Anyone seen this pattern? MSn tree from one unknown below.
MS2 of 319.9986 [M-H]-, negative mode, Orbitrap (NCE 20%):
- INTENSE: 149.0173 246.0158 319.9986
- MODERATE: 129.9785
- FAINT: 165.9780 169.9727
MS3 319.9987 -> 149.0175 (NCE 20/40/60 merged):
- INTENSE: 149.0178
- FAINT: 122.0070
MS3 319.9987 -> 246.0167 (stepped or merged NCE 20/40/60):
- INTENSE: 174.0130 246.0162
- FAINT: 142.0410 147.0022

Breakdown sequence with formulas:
C13H10N3OS3- -(C6H5NOS2)-> C7H5N2S-
Q: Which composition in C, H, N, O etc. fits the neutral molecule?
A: C13H11N3OS3
Q: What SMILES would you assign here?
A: Cc1csc(SCC(=O)Nc2nc3ccccc3s2)n1
